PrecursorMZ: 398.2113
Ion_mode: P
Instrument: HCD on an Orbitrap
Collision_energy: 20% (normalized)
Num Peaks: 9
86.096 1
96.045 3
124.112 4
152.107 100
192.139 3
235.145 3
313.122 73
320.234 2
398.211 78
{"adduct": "[M+H]+", "neutral_mass": "397.2035", "fragments": "313.122 C14H21N2O4S+, 192.139 C12H18NO+, 152.107 C9H14NO+, 124.112 C8H14N+, 96.045 C5H6NO+", "formula": "C19H31N3O4S", "class": "Organoheterocyclic compounds > Pyrrolidines > N-acylpyrrolidines", "groups": "amide, lactam, tertiary amine, sulfonamide, piperidine, pyrrolidine", "smiles": "C12C(C(C)C)C(=O)N(S(C)(=O)=O)C1CCN2C(=O)C=CCN1CCCCC1"}
